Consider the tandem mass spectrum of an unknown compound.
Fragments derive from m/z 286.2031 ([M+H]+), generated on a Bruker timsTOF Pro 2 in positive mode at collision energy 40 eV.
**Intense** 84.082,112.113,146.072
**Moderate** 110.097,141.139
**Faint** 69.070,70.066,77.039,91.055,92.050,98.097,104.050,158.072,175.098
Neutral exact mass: 285.1953. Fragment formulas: 146.072 C8H8N3+; 112.113 C7H14N+; 84.082 C5H10N+. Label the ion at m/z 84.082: C5H10N+. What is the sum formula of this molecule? C16H23N5. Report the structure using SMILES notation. CC1CC(NCc2nncn2-c2ccccc2)CCN1C.
